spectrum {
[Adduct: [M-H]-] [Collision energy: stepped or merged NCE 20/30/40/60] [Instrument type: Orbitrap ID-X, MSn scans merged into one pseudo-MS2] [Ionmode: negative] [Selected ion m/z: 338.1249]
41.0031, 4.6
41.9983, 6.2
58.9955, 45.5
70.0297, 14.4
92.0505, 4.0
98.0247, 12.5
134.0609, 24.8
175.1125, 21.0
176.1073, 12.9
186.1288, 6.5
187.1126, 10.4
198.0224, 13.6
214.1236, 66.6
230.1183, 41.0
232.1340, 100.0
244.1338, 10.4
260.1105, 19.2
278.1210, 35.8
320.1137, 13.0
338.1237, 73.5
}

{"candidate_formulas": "C16H21NO7 (+1.1 ppm), C17H25NO2S2 (-1.5 ppm), C14H23F2NO4S (+1.7 ppm), C10H22FN7OS2 (+3.1 ppm); 25 CHNOPSFCl formulas within 5 ppm", "formula": "C17H25NO2S2", "fragments": "232.1340 C14H18NO2-; 214.1236 C14H16NO-; 58.9955 C2H3S-", "smiles": "CC(C)(C)c1ccc(C(=O)NCC2(O)CSCCSC2)cc1"}
